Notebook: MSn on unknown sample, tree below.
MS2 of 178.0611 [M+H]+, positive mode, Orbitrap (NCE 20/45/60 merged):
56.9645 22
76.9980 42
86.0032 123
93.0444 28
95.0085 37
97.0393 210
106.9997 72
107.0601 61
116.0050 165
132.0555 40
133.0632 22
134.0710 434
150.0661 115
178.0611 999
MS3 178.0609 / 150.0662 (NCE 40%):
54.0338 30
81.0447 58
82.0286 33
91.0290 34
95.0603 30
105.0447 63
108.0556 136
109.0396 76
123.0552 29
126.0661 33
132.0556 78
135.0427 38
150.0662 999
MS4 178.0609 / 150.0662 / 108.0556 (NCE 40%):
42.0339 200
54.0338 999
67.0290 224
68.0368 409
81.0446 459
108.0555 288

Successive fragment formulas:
C8H8N3O2+, minus CO gives C7H8N3O+, minus C2H2O gives C5H6N3+
1. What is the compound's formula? C8H7N3O2
2. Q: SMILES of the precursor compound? Cc1nc2ncccn2c1C(=O)O
3. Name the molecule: 2-methylimidazo[1,2-a]pyrimidine-3-carboxylic acid
